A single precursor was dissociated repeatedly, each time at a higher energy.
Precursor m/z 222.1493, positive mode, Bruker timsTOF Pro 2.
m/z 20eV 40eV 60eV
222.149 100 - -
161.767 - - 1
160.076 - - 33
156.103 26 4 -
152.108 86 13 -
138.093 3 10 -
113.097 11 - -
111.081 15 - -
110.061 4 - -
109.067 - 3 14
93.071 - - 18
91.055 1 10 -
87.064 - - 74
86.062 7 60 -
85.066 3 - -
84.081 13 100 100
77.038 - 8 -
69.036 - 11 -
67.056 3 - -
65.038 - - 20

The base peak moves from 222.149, C13H20NO2+, at the lowest energy to 84.081, C5H10N+, at the highest.
Q: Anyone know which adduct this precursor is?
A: [M+H-CH3OH]+
Q: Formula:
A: C14H23NO3
Q: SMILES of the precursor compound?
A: C=C(C)C1OCCC1C(=O)NC1CCCC1OC
